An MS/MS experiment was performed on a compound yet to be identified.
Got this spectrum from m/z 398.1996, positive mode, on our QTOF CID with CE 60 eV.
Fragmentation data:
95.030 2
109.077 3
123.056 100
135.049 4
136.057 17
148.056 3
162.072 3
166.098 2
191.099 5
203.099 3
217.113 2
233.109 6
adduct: [M+H]+
formula: C21H24FN5O2
smiles: Cc1cc(C(=O)N2CCOCC2c2c(C)nn(-c3ccccc3F)c2C)n(C)n1
